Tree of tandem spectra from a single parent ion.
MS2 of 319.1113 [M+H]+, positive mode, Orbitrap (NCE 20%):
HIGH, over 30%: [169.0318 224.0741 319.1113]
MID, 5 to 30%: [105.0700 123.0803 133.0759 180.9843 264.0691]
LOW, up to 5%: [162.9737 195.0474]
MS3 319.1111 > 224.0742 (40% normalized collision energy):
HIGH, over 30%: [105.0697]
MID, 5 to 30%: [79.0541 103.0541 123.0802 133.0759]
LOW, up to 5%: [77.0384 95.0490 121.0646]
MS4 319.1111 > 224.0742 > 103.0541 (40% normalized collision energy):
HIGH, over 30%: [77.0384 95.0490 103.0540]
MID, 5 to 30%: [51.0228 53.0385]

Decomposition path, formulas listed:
C16H19N2O3S+ -(C5H5NO)-> C11H14NO2S+ -(C3H7NO2S)-> C8H7+
What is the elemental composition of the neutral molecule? C16H18N2O3S. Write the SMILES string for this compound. c1(C)ccc(C)cc1S(=O)(=O)N1CC(Oc2ccncc2)C1.
